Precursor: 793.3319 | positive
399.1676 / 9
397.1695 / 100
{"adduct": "[2M+H]+", "neutral_mass": "396.1620", "formula": "C21H24N4O2S", "fragments": "397.1695 C21H25N4O2S+", "instrument": "Bruker timsTOF Pro 2", "collision_energy": "20 eV", "ccs": "279.6"}
